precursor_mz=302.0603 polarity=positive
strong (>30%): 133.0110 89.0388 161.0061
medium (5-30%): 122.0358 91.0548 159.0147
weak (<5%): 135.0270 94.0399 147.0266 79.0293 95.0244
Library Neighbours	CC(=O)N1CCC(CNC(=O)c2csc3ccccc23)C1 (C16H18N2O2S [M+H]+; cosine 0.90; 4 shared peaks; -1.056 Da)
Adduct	[M+H]+
Formula	C14H11N3O3S
Precursor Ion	C14H12N3O3S+
Fragments	161.0061 C9H5OS+, 159.0147 C9H5NS+, 135.0270 C8H7S+, 133.0110 C8H5S+, 122.0358 C5H4N3O+
Smiles	O=C(O)Cn1ccc(NC(=O)c2cc3ccccc3s2)n1
Instrument	Bruker timsTOF Pro 2
Collision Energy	60 eV
Ccs	170.3
